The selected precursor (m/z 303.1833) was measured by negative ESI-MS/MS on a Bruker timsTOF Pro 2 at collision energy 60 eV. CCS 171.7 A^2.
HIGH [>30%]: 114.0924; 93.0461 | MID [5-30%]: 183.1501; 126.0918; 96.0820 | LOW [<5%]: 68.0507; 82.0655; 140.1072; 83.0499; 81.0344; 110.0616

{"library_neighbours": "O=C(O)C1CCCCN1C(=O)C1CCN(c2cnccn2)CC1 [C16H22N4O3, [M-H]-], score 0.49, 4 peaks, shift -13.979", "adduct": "[M-H]-", "neutral_mass": "304.1899", "formula": "C16H24N4O2", "smiles": "CC(C)CNC(=O)C1CCCN(C(=O)Nc2ccncc2)C1"}
